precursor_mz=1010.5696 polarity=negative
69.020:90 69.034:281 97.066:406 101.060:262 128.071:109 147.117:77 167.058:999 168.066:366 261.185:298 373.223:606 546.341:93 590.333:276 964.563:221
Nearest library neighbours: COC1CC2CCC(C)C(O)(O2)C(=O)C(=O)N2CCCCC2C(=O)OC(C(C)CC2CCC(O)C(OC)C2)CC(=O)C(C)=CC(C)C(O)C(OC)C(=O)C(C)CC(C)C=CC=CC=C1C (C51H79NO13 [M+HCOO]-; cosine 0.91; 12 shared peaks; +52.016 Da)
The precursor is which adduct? [M+HCOO]-
Which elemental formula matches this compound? C52H79N5O12
State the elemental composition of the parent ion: C53H80N5O14-
Note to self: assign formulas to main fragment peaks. 964.563 C52H78N5O12-, 69.020 CHN4-
What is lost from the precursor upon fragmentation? CH2O2 (formic acid from the adduct) to 964.563
Sum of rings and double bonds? 16
Elucidated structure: COC1CC2CCC(C)C(O)(O2)C(=O)C(=O)N2CCCCC2C(=O)OC(C(C)CC2CCC(n3ncnn3)C(OC)C2)CC(=O)C(C)C=C(C)C(O)C(OC)C(=O)C(C)CC(C)C=CC=CC=C1C
Annotated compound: 42-(2-Tetrazolyl)rapamycin
Instrument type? Orbitrap ID-X, MSn scans merged into one pseudo-MS2
CE: NCE 15/20/40/60 merged
